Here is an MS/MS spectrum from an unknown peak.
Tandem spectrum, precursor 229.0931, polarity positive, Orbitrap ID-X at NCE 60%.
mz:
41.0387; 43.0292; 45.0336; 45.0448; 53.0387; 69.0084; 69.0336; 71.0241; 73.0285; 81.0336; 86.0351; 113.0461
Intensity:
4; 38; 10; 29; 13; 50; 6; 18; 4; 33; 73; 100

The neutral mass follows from [M+H]+ as 229.0931 - 1.0073 = 228.0858 Da.
Only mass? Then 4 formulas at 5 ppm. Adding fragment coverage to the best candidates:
C8H12N4O4 -0.1 ppm, 100%
C6H14F2N4OS +0.8 ppm, 50%
C8H18ClFN2S -2.2 ppm, 19%
m/z 73.0285 cannot arise from C6H14F2N4OS, but from C8H12N4O4 it is readily C3H5O2+.
Selected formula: C8H12N4O4 (error -0.1 ppm, RDBE 5).
Assign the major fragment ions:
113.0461 C3H5N4O+, loss of C5H8O3
81.0336 C5H5O+, loss of C3H8N4O3
73.0285 C3H5O2+, loss of C5H8N4O2
69.0336 C4H5O+, loss of C4H8N4O3
53.0387 C4H5+, loss of C4H8N4O4
45.0336 C2H5O+, loss of C6H8N4O3
41.0387 C3H5+, loss of C5H8N4O4
Putative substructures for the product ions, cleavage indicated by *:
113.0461 *n1cnc(N)nc1=O
73.0285 *C(O)C(*)CO
The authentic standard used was Decitabine, C8H12N4O4, SMILES Nc1ncn(C2CC(O)C(CO)O2)c(=O)n1.
Structural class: Triazinones
